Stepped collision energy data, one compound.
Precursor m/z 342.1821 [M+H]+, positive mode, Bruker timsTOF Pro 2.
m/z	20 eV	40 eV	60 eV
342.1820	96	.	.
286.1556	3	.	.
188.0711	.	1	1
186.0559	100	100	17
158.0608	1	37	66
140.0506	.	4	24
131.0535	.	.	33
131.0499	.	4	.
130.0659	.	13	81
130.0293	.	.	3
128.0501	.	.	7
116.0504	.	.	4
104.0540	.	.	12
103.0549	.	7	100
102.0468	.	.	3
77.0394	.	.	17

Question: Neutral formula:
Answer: C19H23N3O3
Question: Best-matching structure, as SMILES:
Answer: CCC(=O)NC1CCCN(C(=O)c2ccc(-c3ccco3)nc2C)C1
Question: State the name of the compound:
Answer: N-{1-[6-(furan-2-yl)-2-methylpyridine-3-carbonyl]piperidin-3-yl}propanamide
